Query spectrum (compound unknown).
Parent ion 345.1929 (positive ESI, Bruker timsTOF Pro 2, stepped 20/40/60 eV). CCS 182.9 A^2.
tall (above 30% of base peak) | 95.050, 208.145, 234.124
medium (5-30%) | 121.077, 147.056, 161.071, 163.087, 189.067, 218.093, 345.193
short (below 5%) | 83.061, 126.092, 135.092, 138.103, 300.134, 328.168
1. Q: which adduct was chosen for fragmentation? [M+H]+
2. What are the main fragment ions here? 234.124 C12H16N3O2+, 218.093 C11H12N3O2+, 208.145 C11H18N3O+, 189.067 C10H9N2O2+, 163.087 C9H11N2O+, 147.056 C8H7N2O+, 121.077 C7H9N2+, 95.050 C6H7O+
3. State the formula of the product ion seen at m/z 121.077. C7H9N2+
4. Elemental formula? C18H24N4O3
5. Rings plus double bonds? 9
6. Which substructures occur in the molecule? amide; lactam; furan; pyrazole
7. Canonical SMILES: CCN1C(=O)CCC(C(=O)NCc2occc2C)C1c1ccnn1C
